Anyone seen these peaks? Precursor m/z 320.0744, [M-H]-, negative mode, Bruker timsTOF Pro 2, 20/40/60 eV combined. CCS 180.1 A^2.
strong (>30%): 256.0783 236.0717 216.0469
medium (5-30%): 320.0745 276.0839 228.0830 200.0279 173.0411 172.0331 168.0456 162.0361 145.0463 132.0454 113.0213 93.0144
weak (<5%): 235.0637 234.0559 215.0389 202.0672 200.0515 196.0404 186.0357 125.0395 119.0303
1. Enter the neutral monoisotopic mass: 321.0813
2. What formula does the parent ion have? C16H12F2NO4-
3. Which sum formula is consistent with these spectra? C16H13F2NO4
4. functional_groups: carboxylic acid; amide; benzene ring; furan; aryl fluoride
5. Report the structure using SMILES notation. c1ccc(F)c(CN(C(=O)c2cc(C(=O)O)co2)C2CC2)c1F
6. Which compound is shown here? 5-{cyclopropyl[(2,6-difluorophenyl)methyl]carbamoyl}furan-3-carboxylic acid
